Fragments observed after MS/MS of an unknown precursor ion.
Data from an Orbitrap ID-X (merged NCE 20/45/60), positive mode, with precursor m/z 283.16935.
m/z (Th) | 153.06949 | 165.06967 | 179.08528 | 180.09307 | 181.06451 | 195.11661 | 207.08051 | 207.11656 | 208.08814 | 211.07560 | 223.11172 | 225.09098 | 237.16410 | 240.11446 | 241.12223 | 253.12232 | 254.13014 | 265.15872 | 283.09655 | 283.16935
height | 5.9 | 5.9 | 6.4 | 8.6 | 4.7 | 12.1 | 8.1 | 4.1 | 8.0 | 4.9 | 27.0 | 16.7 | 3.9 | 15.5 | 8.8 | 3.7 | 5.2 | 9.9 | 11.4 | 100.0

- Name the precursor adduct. [M+H]+
- What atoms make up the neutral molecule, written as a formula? C19H22O2
- Assigned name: Miltirone
- Enter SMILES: CC(C)C1=Cc2ccc3c(c2C(=O)C1=O)CCCC3(C)C
